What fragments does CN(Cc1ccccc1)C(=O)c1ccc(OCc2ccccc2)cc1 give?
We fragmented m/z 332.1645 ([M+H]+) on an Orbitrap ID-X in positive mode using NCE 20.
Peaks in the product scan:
91.054 323 "C7H7+"; 156.102 28; 211.075 327 "C14H11O2+"; 224.107 31 "C15H14NO+"; 332.164 1000 "C22H22NO2+"
